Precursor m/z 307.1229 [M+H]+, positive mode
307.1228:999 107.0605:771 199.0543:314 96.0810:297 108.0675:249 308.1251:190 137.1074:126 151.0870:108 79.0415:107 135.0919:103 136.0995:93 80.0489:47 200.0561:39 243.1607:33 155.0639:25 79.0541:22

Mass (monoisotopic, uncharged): 306.1150. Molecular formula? C14H18N4O2S. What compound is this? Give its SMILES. CC1CCCc2nc(S(=O)(=O)N(C)c3cccnc3)cn21. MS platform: Bruker timsTOF Pro 2. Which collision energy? stepped 20/40/60 eV. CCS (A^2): 172.1.
